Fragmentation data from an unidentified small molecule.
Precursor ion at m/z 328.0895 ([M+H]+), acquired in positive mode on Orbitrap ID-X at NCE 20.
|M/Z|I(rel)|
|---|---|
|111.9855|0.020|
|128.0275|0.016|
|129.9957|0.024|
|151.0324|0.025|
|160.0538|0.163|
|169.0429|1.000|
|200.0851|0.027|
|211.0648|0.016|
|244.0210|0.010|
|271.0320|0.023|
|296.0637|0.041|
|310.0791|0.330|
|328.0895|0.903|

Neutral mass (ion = [M+H]+): 328.0895 - 1.0073 = 327.0822 Da.
5 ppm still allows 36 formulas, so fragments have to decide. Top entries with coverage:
C12H17N5O2S2 -0.4 ppm, 100%
C11H19ClFN3O3S +0.8 ppm, 99%
C10H19FN3O4PS +1.3 ppm, 100%
C9H15F2N5O4S +2.9 ppm, 100%
C9H18FN5O3S2 -3.9 ppm, 96%
Candidate C12H17N5O2S2 preferred (-0.4 ppm, RDBE 7); candidates such as C9H15F2N5O4S achieve the same coverage only with more heteroatom kinds.
Breaking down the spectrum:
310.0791 C12H16N5OS2+, loss of water (H2O)
296.0637 C11H14N5OS2+, loss of methanol (CH4O)
169.0429 C7H9N2OS+, loss of C5H9N3OS
160.0538 C5H10N3OS+, loss of C7H8N2OS
Fragment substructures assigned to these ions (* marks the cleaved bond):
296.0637 *CCc1nsc(NC(C)CNC(=O)c2ccsn2)n1
169.0429 *C(C)CNC(=O)c1ccsn1
160.0538 *Nc1nc(CCOC)ns1
Verdict: COCCc1nsc(NC(C)CNC(=O)c2ccsn2)n1 (formula C12H17N5O2S2).
Positional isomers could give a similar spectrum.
